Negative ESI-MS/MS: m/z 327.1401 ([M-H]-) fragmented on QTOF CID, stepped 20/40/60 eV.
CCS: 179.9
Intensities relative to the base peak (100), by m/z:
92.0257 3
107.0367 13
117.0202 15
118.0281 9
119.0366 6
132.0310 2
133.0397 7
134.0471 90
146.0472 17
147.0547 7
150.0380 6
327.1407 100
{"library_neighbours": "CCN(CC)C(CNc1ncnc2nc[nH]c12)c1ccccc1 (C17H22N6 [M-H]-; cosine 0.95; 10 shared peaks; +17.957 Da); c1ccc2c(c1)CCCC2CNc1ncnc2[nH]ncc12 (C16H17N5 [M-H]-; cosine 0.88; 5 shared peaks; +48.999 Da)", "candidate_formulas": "C18H23F3S (+0.4 ppm), C16H20N6S (+1.1 ppm), C15H24N2O4S (+5.2 ppm), C20H24O2S (-7.1 ppm); 47 CHNOPSFCl formulas within 10 ppm", "formula": "C16H20N6S", "groups": "tertiary amine, thioether, benzene ring, imidazole, pyrimidine", "smiles": "CSc1ccc(C(CNc2ncnc3nc[nH]c23)N(C)C)cc1"}
